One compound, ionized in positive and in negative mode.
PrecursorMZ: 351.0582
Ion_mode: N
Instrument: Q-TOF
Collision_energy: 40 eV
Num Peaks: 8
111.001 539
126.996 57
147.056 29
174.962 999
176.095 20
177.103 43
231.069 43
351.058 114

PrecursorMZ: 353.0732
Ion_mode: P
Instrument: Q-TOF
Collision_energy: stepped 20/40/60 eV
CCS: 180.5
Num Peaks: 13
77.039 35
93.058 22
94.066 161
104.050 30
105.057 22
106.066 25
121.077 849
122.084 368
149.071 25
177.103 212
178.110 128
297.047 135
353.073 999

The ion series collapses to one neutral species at 352.0655 from 351.0582 as [M-H]-, 352.0659 from 353.0732 as [M+H]+.
- Which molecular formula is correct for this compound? C16H17ClN2O3S
- Product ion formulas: from the [M-H]- precursor, 177.103 C10H13N2O-, 174.962 C6H4ClO2S-, 111.001 C6H4Cl-
- 2D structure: c1(S(=O)(=O)Nc2cccc(NC(=O)CC)c2C)ccc(Cl)cc1
